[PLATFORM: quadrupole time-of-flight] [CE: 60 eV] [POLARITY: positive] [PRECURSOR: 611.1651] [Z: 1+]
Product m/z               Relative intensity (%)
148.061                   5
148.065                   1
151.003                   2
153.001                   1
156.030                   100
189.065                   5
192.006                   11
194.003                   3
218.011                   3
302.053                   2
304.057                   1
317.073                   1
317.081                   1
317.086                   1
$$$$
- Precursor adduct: [2M+Na]+
- Elemental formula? C13H15ClN4O2
- Detected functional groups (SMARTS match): amide; pyridine; pyrazole; aryl chloride
- Candidate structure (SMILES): N(C(=O)COc1c(C)nn(C)c1C)c1ncccc1Cl
